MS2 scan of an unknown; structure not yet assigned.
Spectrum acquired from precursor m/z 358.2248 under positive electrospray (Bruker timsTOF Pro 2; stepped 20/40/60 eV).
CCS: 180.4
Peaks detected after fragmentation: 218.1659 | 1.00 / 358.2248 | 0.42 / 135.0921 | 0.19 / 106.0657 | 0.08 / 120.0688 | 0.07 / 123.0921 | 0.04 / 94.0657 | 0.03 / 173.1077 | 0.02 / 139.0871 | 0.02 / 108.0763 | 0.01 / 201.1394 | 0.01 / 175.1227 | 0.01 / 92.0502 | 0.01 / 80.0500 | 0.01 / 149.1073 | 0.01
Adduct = [M+H]+
Formula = C19H27N5O2
Smiles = c1cnc(N(C)C)cc1CN1CCCCC1c1nnc(C2CCCO2)o1
Name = N,N-dimethyl-4-[(2-{5-[(2R)-oxolan-2-yl]-1,3,4-oxadiazol-2-yl}piperidin-1-yl)methyl]pyridin-2-amine
